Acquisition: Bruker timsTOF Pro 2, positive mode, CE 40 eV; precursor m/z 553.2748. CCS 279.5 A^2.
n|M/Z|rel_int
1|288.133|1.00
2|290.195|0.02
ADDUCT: [2M+Na]+
FORMULA: C13H19N3O3
PRECURSOR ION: C26H38N6NaO6+
FRAGMENTS: 288.133 C13H19N3NaO3+
